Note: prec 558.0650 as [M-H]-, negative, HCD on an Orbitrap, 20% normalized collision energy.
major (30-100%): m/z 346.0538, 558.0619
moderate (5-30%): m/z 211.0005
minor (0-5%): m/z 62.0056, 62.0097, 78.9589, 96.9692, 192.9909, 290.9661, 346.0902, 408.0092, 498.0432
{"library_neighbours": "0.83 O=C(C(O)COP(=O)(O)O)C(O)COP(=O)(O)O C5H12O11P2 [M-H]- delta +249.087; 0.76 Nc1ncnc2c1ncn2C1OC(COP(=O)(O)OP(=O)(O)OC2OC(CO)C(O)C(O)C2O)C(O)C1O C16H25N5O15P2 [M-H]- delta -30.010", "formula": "C15H23N5O14P2", "groups": "aldehyde, alcohol, phosphate, imidazole, pyrimidine", "smiles": "Nc1ncnc2c1ncn2C1OC(COP(=O)(O)OP(=O)(O)OCC(O)C(O)C(O)C=O)C(O)C1O", "name": "Adenosine 5'-diphosphoribose", "main_family": "Fabaceae"}
